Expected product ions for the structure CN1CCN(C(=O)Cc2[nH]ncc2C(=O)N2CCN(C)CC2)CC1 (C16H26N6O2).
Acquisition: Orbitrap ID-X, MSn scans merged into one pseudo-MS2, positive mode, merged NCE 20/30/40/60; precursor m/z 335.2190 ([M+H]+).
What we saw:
- STRONG, > 30 %: 101.1072 [C5H13N2+]; 135.0188 [C6H3N2O2+]; 235.1189 [C11H15N4O2+]
- MEDIUM, 5–30 %: 53.0022 [C3HO+]; 58.0651 [C3H8N+]; 70.0650 [C4H8N+]; 80.0131 [C4H2NO+]; 98.0837 [C5H10N2+]; 99.0915 [C5H11N2+]; 109.0395 [C5H5N2O+]; 207.1241 [C10H15N4O+]; 335.2186 [C16H27N6O2+]
